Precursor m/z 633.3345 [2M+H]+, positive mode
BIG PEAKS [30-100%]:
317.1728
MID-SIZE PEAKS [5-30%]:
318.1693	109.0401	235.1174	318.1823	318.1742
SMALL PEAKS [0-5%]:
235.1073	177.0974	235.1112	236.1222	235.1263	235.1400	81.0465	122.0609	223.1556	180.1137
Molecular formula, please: C15H20N6O2
Determine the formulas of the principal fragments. 317.1728 C15H21N6O2+; 109.0401 C5H5N2O+
Calc. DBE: 9
Structural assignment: CN(C)c1nc(O)cc(C2CCN(C(=O)c3cncn3C)C2)n1
Proper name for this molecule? 2-(dimethylamino)-6-[1-(1-methyl-1H-imidazole-5-carbonyl)pyrrolidin-3-yl]pyrimidin-4-ol
Instrument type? Bruker timsTOF Pro 2
CE: stepped 20/40/60 eV
